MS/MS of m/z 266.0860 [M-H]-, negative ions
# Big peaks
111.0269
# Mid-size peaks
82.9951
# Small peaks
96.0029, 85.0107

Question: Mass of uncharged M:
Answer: 267.0929
Question: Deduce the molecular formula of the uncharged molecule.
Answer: C13H17NO3S
Question: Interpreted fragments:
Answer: 111.0269 C6H7S-, 82.9951 C4H3S-
Question: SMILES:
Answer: CCc1ccsc1C(=O)N1CCC(C)(C(=O)O)C1
Question: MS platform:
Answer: Bruker timsTOF Pro 2
Question: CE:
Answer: 40 eV
Question: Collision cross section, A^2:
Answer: 229.9
